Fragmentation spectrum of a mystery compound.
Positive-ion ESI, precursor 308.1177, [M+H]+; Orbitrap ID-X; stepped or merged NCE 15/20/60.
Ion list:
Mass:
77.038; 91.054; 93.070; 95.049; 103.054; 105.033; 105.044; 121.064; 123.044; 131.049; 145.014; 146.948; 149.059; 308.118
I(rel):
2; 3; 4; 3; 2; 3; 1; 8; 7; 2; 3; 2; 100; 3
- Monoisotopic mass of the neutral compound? 307.1103
- What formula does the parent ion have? C13H18N5O2S+
- Major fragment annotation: 149.059 C9H9O2+; 123.044 C7H7O2+; 121.064 C8H9O+; 95.049 C6H7O+; 93.070 C7H9+; 91.054 C7H7+
- Fragment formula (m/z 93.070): C7H9+
- From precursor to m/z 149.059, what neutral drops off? C4H9N5S
- Motif-indicating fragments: 91.054 = benzyl/tropylium
- Based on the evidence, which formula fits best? C13H17N5O2S
- Degrees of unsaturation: 8
- Which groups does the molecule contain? secondary amine; thioether; benzene ring
- Compound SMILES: Cn1nnnc1SCCNCc1ccc2c(c1)OCCO2
- Compound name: N-(2,3-dihydro-1,4-benzodioxin-6-ylmethyl)-2-[(1-methyl-1H-tetrazol-5-yl)sulfanyl]ethanamine
